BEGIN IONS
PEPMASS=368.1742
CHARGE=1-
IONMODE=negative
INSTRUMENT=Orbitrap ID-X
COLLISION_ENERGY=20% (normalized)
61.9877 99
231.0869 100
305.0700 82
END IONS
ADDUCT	[M+Cl]-
FORMULA	C18H27N3O3
RDBE	7
SMILES	Cc1cc(OCC2CCCN(C(=O)NC3CCOCC3)C2)ccn1
